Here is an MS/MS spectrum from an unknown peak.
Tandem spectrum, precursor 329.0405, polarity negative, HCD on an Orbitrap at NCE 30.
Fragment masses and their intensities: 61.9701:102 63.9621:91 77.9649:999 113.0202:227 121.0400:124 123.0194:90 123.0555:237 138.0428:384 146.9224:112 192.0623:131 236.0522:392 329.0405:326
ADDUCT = [M-H]-
FORMULA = C13H12F2N2O4S
NAME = 2,5-DIFLUOROBENZYL 2,5-DIMETHYL-2H-1,2,6-THIADIAZINE-4-CARBOXYLATE 1,1-DIOXIDE
SMILES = CC1=NS(=O)(=O)N(C)C=C1C(=O)OCc1cc(F)ccc1F
